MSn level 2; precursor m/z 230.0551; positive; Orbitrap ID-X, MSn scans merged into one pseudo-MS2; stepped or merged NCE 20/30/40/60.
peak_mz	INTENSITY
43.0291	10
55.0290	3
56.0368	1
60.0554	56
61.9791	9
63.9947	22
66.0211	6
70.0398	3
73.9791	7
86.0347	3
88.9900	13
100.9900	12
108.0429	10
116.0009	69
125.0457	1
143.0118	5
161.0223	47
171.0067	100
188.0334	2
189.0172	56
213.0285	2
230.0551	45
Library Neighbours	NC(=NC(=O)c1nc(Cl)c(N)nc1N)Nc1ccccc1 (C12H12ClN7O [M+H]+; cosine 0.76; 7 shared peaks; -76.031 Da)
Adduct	[M+H]+
Formula	C6H8ClN7O
Precursor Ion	C6H9ClN7O+
Class	Pyrazines
Smiles	NC(N)=NC(=O)c1nc(Cl)c(N)nc1N
Name	Amiloride
